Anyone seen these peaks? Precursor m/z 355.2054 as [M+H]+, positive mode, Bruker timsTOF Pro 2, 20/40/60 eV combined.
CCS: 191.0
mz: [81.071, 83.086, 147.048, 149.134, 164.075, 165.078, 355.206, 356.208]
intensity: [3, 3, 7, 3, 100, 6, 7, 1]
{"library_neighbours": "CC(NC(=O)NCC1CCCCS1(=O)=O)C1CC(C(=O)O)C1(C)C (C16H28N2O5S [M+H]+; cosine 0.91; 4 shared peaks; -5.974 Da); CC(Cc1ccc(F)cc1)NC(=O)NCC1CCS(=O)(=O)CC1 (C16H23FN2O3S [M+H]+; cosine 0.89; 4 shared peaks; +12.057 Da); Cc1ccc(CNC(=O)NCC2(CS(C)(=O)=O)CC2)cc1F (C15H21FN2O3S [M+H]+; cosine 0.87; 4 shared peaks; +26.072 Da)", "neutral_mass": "354.1977", "formula": "C18H30N2O3S", "groups": "sulfone; urea", "smiles": "C12CC3CC(C1)C(CNC(=O)NC1CCC(C)S(=O)(=O)C1)C(C3)C2"}
